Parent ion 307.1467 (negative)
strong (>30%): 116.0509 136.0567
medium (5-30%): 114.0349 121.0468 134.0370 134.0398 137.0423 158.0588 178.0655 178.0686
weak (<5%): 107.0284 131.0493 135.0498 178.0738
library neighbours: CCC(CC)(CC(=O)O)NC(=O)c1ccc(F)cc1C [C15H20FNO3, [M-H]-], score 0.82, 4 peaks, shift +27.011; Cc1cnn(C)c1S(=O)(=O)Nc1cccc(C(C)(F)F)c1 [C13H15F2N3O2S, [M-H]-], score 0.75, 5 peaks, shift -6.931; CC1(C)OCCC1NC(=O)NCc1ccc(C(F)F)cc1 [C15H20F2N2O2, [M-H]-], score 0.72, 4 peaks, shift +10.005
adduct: [M-H]-
formula: C16H21FN2O3
fragments: 136.0567 C8H7FN-; 116.0509 C8H6N-; 114.0349 C8H4N-
rdbe: 7
smiles: O=C(CC1CCCCC(=O)N1)NCc1ccc(CO)c(F)c1
instrument: Bruker timsTOF Pro 2
collision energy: 60 eV
ccs: 174.3
